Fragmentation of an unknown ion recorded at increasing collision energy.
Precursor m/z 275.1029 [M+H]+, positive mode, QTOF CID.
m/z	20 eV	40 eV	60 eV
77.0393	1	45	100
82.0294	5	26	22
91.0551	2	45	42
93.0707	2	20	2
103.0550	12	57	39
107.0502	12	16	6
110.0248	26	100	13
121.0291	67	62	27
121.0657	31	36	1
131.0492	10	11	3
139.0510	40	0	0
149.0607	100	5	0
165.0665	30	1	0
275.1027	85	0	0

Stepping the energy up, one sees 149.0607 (C9H9O2+) lose its lead to 77.0393 (C6H5+).
Neutral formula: C14H14N2O4
Output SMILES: Cc1cc(C(=O)NCC2COc3ccccc3O2)on1
